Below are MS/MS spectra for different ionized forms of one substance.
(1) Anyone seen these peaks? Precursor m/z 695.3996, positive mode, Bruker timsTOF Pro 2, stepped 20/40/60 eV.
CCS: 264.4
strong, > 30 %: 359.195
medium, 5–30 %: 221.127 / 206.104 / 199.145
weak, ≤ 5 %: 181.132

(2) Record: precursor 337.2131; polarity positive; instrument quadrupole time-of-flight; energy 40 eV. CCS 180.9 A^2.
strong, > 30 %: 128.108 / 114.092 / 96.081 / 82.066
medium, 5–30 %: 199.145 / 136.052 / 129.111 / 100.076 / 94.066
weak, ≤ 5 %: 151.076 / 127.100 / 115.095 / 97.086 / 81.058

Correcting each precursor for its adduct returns 336.2052 from 695.3996 as [2M+Na]+; 336.2058 from 337.2131 as [M+H]+.
Based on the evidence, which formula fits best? C18H28N2O4
Can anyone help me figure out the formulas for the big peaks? from the [2M+Na]+ precursor, 359.195 C18H28N2NaO4+, 221.127 C10H18N2NaO2+, 181.132 C8H18N2NaO+
Molecular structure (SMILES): COc1cc(C)ccc1OCC(=O)N(C)CC1CC(OC)CN1C
